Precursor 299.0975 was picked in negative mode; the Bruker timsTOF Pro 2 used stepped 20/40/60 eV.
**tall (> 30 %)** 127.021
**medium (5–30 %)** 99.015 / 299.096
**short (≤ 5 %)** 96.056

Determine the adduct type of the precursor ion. [M-H]-. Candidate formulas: C15H16N4OS (+1.0 ppm), C13H18FN2O3P (+2.9 ppm), C9H19Cl2FN6 (+5.2 ppm), C14H20O5S (+5.4 ppm), C12H22F2O2S2 (+6.2 ppm); 41 CHNOPSFCl formulas within 10 ppm. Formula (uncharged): C15H16N4OS. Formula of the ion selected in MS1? C15H15N4OS-. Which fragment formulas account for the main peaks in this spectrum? 99.015 C4H5NS-. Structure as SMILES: c1ccc(-c2cnc(C(C)Sc3nnc(CC)[nH]3)o2)cc1.
